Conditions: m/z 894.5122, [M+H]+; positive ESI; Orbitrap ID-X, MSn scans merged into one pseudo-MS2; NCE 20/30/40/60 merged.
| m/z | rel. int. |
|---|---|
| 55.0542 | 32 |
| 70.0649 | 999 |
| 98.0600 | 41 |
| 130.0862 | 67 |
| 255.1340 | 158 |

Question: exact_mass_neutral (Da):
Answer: 893.5051
Question: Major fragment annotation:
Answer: 255.1340 C12H19N2O4+; 130.0862 C6H12NO2+; 70.0649 C4H8N+; 55.0542 C4H7+
Question: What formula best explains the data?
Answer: C50H67N7O8
Question: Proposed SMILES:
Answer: c1cc(NC(=O)C2CCCN2C(=O)C(NC(=O)OC)C(C)C)ccc1C1CCC(c2ccc(NC(=O)C3CCCN3C(=O)C(NC(=O)OC)C(C)C)cc2)N1c1ccc(C(C)(C)C)cc1
Question: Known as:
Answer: Ombitasvir
